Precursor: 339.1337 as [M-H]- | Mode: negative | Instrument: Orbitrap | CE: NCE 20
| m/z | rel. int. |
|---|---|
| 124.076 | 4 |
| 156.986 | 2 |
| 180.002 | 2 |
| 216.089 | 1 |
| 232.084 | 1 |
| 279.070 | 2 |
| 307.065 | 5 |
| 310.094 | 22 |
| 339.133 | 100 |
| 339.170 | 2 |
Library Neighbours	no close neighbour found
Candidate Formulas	C12H17FN8O3 (+0.6 ppm), C15H24F3O3P (-1.6 ppm), C9H18F2N8O4 (-2.7 ppm), C17H19F3N2O2 (+3.3 ppm), C19H20N2O4 (-3.9 ppm); 33 CHNOPSFCl formulas within 5 ppm
Formula	C19H20N2O4
Smiles	CCOc1ccc(-c2n[nH]c(C)c2Oc2cccc(OC)c2)c(O)c1
